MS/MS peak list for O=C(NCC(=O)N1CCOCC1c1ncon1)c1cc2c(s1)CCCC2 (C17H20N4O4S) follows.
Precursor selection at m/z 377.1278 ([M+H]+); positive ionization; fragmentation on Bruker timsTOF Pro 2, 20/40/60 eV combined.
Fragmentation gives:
{118.0393, 251};{126.0651, 228};{134.0611, 320};{135.0774, 488};{135.0821, 441};{141.0646, 66};{151.1137, 201};{154.1250, 370};{168.1406, 1000};{242.0945, 69};{280.1717, 106}
